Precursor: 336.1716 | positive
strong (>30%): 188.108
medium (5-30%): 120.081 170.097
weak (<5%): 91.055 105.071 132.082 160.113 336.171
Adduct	[M+H]+
Neutral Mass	335.1634
Formula	C20H21N3O2
Fragments	188.108 C12H14NO+; 170.097 C12H12N+; 120.081 C8H10N+
Groups	lactam; secondary amine; benzene ring
Smiles	O=C1CCCN1CC(NCc1nc2ccccc2o1)c1ccccc1
Instrument	Bruker timsTOF Pro 2
Collision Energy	stepped 20/40/60 eV
Ccs	181.8
